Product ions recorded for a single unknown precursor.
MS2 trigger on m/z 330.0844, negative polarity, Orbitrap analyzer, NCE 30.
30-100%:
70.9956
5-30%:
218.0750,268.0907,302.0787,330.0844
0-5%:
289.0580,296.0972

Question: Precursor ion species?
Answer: [M-H]-
Question: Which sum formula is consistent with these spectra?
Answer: C15H17N5S2
Question: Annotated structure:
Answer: Cc1nnsc1CNc1ncnc2sc3c(c12)CCC(C)C3
